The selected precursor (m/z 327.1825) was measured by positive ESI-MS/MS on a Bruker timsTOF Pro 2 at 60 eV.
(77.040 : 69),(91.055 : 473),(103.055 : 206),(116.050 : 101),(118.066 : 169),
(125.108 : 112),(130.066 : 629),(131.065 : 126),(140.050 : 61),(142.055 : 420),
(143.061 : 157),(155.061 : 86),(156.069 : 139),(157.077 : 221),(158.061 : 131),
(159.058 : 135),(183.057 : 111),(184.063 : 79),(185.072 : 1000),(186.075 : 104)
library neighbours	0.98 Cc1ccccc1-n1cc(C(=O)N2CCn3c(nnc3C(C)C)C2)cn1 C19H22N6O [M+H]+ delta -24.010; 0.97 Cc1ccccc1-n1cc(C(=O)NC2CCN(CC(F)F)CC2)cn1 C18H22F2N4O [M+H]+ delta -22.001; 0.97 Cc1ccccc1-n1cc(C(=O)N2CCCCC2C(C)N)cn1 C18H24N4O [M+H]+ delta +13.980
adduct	[M+H]+
neutral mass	326.1743
formula	C18H22N4O2
groups	amide, lactam, benzene ring, pyrazole
smiles	O=C1CCCN1CC(C)NC(=O)c1cnn(-c2ccccc2C)c1
